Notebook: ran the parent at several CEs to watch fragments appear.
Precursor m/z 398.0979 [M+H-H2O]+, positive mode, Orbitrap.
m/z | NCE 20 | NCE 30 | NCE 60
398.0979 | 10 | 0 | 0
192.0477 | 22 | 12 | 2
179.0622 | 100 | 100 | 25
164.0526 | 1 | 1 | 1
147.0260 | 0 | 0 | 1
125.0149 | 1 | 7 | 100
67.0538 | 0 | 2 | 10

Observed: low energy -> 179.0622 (C11H12Cl+) base peak; high energy -> 125.0149 (C7H6Cl+) base peak.
FRAGMENTS	192.0477 C10H10NOS+; 179.0622 C11H12Cl+; 125.0149 C7H6Cl+; 67.0538 C5H7+
FORMULA	C22H22ClNO3S
SMILES	O=C(NCC(O)(c1ccsc1)c1ccco1)C1(c2ccc(Cl)cc2)CCCC1
